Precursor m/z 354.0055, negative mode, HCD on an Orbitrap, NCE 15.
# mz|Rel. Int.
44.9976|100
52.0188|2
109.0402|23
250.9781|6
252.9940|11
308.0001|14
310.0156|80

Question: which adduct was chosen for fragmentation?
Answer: [M+HCOO]-
Question: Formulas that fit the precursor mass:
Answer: C13H9Cl2N3O2 (+0.4 ppm), C9H4FN7O3S (-2.4 ppm), C11H5ClFN5O3 (+2.6 ppm), C17H8FNS2 (-3.0 ppm), C10H10Cl2FN3O3 (-3.3 ppm); 34 CHNOPSFCl formulas within 5 ppm
Question: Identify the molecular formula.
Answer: C13H9Cl2N3O2
Question: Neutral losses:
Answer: CH2O2 (formic acid from the adduct) to 308.0001
Question: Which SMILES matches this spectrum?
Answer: Cn1c(=O)c(C#N)cn(Cc2ccc(Cl)c(Cl)c2)c1=O
Question: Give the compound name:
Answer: 1-(3,4-dichlorobenzyl)-3-methyl-2,4-dioxo-1,2,3,4-tetrahydro-5-pyrimidinecarbonitrile
